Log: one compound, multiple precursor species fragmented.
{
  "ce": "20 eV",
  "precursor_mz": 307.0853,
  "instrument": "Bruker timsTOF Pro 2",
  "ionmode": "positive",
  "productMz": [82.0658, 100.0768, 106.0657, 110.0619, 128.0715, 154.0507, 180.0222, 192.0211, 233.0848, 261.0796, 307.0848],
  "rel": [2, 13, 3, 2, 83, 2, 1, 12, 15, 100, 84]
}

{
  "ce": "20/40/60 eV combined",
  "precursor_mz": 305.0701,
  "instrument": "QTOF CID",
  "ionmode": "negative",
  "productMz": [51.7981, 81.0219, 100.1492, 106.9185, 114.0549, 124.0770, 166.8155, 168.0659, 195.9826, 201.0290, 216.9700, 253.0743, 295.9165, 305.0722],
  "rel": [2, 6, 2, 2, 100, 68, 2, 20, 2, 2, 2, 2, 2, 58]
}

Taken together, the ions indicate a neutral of 306.0780 from 307.0853 as [M+H]+, 306.0774 from 305.0701 as [M-H]-.
1. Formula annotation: C15H15ClN2O3
2. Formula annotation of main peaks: from the [M-H]- precursor, 114.0549 C5H8NO2-
3. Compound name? 1-{[3-(4-chlorophenyl)-1,2-oxazol-5-yl]methyl}pyrrolidine-2-carboxylic acid
4. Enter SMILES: O=C(O)C1CCCN1Cc1cc(-c2ccc(Cl)cc2)no1
